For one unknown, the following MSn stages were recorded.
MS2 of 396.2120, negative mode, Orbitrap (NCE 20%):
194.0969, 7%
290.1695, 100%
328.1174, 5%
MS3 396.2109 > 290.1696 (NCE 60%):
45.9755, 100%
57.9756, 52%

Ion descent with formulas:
C23H30N3OS- -(C7H6O)-> C16H24N3S-
Adduct: [M-H]-
Formula: C23H31N3OS
Smiles: CN(C)C1CCCCC1NC(=S)NC(c1ccccc1)C(O)c1ccccc1
